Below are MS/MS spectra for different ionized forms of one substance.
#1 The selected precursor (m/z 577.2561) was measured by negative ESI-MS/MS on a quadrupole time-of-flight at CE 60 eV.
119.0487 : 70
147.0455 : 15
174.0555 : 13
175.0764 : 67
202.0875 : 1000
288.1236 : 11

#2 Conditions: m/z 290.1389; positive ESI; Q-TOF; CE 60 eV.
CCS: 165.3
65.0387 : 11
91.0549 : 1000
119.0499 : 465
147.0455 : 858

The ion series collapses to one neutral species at 289.1317 from 577.2561 as [2M-H]-; 289.1316 from 290.1389 as [M+H]+.
{"formula": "C16H19NO4", "fragments": "from the [M+H]+ precursor, 147.0455 C9H7O2+; 119.0499 C8H7O+; 91.0549 C7H7+", "smiles": "C1(N(CC(C)C(=O)O)C(=O)c2ccc3c(c2)CCO3)CC1", "name": "3-[N-cyclopropyl-1-(2,3-dihydro-1-benzofuran-5-yl)formamido]-2-methylpropanoic acid"}
